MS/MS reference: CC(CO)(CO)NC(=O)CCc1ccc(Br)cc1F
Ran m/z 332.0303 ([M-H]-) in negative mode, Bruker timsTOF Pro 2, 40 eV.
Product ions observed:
#m/z;I;Ion
78.919;1000;Br-
221.994;22;
223.971;260;C9H7BrNO-
224.956;282;
